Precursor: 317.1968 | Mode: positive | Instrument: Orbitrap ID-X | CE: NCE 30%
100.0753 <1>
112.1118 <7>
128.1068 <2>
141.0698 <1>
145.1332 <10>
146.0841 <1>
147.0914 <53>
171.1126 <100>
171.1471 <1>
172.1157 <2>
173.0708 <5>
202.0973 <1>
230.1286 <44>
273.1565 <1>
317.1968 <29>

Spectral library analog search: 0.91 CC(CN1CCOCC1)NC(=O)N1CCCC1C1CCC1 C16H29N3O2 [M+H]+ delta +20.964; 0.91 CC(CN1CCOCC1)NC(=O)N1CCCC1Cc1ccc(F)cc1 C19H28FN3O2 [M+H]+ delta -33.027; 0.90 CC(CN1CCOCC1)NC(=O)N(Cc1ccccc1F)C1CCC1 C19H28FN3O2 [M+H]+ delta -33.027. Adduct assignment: [M+H]+. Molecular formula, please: C17H24N4O2. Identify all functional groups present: tertiary amine, urea, benzene ring, indole, morpholine. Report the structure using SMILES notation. Cn1cc(NC(=O)NCCCN2CCOCC2)c2ccccc21.
